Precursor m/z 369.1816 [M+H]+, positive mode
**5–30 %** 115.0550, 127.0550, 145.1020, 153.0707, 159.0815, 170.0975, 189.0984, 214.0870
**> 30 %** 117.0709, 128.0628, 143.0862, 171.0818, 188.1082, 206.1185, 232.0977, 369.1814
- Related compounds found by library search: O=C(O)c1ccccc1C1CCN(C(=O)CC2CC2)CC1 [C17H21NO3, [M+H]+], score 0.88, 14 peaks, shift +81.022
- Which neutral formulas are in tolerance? C21H24N2O4 (+1.9 ppm), C18H31ClF2OS (-2.4 ppm), C13H29ClN6O2S (-4.9 ppm), C18H34ClFS2 (-8.5 ppm), C18H26ClFN4O (-9.8 ppm); 69 CHNOPSFCl formulas within 10 ppm
- Which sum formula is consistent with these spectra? C21H24N2O4
- Report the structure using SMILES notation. O=C(O)c1ccccc1C1CCN(C(=O)NCCc2cccc(O)c2)CC1
- Instrument: Bruker timsTOF Pro 2
- Which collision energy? 20/40/60 eV combined
- Collision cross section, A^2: 185.4
